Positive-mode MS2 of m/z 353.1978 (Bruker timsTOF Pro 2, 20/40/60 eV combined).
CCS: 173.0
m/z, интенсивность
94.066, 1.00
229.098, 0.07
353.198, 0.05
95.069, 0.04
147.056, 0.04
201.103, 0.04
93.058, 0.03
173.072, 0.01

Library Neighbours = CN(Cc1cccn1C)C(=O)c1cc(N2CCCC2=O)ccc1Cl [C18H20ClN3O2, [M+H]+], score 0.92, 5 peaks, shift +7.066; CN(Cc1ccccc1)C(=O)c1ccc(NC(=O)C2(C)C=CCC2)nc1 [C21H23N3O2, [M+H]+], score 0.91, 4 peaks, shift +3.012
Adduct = [M+H]+
Candidate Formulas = C20H24N4O2 (+1.7 ppm), C20H29FO2S (+9.4 ppm), C12H25FN6O5 (+9.9 ppm); 42 CHNOPSFCl formulas within 10 ppm
Formula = C20H24N4O2
Fragments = 229.098 C13H13N2O2+; 147.056 C8H7N2O+; 94.066 C6H8N+
Smiles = CN(Cc1cccn1C)C(=O)C1CCN(c2nc3ccccc3o2)CC1
Name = 1-(1,3-benzoxazol-2-yl)-N-methyl-N-[(1-methyl-1H-pyrrol-2-yl)methyl]piperidine-4-carboxamide
